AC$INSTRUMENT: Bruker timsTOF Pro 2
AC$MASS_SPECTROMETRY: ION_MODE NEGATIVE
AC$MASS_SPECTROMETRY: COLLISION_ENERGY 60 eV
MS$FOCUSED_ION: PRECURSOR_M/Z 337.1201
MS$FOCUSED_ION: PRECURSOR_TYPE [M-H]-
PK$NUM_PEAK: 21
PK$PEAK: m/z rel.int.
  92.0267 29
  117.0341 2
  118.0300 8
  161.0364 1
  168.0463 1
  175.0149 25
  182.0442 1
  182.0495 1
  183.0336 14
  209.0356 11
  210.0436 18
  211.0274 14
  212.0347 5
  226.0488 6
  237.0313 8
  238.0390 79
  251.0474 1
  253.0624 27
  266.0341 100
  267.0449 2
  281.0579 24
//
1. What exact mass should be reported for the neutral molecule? 338.1267
2. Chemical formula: C19H18N2O4
3. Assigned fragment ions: 266.0341 C14H6N2O4-; 238.0390 C13H6N2O3-; 92.0267 C6H4O-
4. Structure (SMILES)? Cn1c(=O)oc2cc(NC(=O)c3ccc(OCC4CC4)cc3)ccc21
5. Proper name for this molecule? 4-(cyclopropylmethoxy)-N-(3-methyl-2-oxo-2,3-dihydro-1,3-benzoxazol-6-yl)benzamide
